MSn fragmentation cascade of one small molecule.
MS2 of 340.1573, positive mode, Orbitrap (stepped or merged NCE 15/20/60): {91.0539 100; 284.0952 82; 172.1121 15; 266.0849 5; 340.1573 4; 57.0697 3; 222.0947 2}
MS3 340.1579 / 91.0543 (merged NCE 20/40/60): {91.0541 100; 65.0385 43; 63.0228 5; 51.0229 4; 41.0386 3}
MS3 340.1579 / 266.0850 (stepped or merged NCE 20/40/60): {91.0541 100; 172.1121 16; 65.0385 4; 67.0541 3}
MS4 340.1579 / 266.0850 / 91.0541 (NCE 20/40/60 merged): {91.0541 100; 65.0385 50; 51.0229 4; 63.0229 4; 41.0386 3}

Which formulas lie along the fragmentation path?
C17H26NO4S+, minus C10H19NO4S gives C7H7+
C17H26NO4S+, minus C4H10O gives C13H16NO3S+, minus C6H9NO3S gives C7H7+
ADDUCT	[M+H]+
FORMULA	C17H25NO4S
SMILES	CC(C)COC(=O)N1CCC(S(=O)(=O)Cc2ccccc2)CC1
NAME	isobutyl 4-(benzylsulfonyl)piperidine-1-carboxylate
